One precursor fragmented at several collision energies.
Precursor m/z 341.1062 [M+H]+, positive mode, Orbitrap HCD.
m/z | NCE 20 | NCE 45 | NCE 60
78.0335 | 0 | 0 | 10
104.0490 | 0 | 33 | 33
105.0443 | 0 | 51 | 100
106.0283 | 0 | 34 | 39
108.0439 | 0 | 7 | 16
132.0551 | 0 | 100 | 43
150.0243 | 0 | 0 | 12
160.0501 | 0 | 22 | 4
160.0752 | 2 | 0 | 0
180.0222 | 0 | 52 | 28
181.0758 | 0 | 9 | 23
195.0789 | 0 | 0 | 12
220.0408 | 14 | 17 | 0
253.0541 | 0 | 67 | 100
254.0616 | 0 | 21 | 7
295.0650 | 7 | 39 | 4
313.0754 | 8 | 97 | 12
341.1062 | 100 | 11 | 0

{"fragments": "313.0754 C15H13N4O2S+; 295.0650 C15H11N4OS+; 253.0541 C13H9N4S+; 78.0335 C5H4N+", "formula": "C17H16N4O2S", "smiles": "CCOC(=O)CSc1nnc(-c2cccnc2)n1-c1ccccc1"}
